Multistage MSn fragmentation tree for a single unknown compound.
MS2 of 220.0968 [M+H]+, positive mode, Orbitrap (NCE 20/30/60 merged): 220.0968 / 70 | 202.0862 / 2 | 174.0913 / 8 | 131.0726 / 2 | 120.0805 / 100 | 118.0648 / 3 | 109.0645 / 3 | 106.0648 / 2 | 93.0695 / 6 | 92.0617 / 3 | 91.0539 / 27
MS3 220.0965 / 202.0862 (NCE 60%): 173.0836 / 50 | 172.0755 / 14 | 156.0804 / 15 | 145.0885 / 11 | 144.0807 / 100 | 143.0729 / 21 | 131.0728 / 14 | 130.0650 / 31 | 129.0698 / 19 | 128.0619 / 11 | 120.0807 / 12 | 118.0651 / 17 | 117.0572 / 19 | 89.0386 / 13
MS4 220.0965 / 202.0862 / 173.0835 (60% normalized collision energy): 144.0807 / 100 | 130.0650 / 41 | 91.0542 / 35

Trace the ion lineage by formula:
C12H14NO3+, minus H2O gives C12H12NO2+, minus CHO gives C11H11NO+
1. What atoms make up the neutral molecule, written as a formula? C12H13NO3
2. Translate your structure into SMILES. Cc1ccccc1N1CC(C(=O)O)CC1=O
